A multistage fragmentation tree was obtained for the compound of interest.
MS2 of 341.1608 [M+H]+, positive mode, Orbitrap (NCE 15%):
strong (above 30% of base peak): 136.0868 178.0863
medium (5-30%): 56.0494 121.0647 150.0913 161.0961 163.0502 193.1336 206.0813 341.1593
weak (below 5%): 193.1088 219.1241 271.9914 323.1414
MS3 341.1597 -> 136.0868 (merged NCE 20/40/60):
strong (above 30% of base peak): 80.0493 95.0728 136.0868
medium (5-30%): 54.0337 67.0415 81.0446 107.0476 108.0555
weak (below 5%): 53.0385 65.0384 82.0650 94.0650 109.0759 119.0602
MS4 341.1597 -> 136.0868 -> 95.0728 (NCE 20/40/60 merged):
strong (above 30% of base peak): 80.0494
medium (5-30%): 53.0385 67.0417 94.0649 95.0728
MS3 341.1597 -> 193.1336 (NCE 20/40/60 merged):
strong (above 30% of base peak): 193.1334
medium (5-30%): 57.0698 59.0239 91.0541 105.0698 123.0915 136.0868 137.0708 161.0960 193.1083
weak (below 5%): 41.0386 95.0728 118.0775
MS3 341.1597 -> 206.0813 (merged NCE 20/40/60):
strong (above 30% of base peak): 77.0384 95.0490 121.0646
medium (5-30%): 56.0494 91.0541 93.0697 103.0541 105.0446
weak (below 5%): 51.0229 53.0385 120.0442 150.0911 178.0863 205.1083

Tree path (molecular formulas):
C18H21N4O3+ -(C11H11NO3)-> C7H10N3+ -(CHN2)-> C6H9N+
Formula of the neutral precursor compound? C18H20N4O3. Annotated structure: CCn1cccc1-c1noc(CNC(=O)C(C)Oc2ccccc2)n1.
